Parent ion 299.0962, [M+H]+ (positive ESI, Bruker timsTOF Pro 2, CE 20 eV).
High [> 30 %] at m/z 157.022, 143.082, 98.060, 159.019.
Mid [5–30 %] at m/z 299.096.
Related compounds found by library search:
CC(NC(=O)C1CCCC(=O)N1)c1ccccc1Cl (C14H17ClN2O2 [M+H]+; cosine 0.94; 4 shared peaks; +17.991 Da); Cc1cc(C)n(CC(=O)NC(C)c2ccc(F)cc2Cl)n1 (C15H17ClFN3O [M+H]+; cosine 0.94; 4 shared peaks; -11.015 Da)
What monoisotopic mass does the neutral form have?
298.0884
Top-ranked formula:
C14H16ClFN2O2
Connectivity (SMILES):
CC(NC(=O)C1CCCC(=O)N1)c1ccc(F)cc1Cl
